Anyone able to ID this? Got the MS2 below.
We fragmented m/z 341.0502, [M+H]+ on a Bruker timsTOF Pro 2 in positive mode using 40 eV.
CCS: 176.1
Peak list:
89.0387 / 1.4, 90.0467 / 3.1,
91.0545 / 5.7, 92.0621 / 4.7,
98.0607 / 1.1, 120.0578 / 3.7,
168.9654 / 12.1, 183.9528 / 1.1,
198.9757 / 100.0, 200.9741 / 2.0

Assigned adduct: [M+H]+. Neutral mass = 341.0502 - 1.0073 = 340.0429 Da.
Allowing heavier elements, C14H17BrN2O3 fits at +2.0 ppm (RDBE 7).
Fragment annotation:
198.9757 C8H8BrO+, loss of C6H10N2O2
168.9654 C7H6Br+, loss of C7H12N2O3
120.0578 C8H8O+, loss of C6H10BrN2O2
92.0621 C7H8+, loss of C7H10BrN2O3
91.0545 C7H7+, loss of C7H11BrN2O3; benzyl/tropylium
90.0467 C7H6+, loss of C7H12BrN2O3
Our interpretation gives N-[(3-bromo-5-methoxyphenyl)methyl]-3-methyl-2-oxopyrrolidine-3-carboxamide (C14H17BrN2O3): COc1cc(Br)cc(CNC(=O)C2(C)CCNC2=O)c1
